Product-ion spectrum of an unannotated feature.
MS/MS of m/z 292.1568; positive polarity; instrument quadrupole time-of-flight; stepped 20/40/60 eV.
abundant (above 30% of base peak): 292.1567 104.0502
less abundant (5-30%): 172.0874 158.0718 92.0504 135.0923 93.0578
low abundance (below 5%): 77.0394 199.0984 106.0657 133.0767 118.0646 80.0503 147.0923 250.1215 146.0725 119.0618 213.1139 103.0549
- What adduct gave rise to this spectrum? [M+H]+
- Chemical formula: C17H17N5
- Resolved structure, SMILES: c1(-c2nnc3n2CCN(Cc2ccncc2)C3)ccccc1
